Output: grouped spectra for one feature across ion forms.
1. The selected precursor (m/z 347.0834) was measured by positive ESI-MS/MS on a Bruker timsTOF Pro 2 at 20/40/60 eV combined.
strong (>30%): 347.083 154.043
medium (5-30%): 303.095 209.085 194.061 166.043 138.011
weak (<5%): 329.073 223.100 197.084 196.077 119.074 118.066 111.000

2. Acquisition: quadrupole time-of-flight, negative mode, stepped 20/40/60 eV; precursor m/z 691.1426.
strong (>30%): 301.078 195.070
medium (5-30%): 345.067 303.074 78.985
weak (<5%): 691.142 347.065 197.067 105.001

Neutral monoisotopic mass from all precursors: 346.0761 from 347.0834 as [M+H]+; 346.0749 from 691.1426 as [2M-H]-.
What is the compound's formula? C14H19ClN2O4S. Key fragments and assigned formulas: from the [M+H]+ precursor, 303.095 C13H20ClN2O2S+; 166.043 C9H9ClN+; 154.043 C8H9ClN+; 138.011 C7H5ClN+; 119.074 C8H9N+. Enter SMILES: C1CN(c2ccc(Cl)cc2)CCN1CCS(=O)(=O)CC(=O)O.
